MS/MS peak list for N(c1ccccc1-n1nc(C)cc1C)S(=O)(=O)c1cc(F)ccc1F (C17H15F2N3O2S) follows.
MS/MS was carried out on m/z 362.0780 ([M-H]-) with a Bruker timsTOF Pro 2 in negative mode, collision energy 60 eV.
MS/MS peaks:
73.0085 9
89.0042 20
92.0504 4
93.0154 100
95.0621 27
109.0098 16
113.0210 66
117.0449 6
129.0169 21
130.0535 11
131.0625 11
142.0677 5
143.0611 14
154.0536 12
169.0779 42
170.0723 10
186.1044 74
198.0614 5
223.0652 4
235.0680 9
CCS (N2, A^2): 176.8
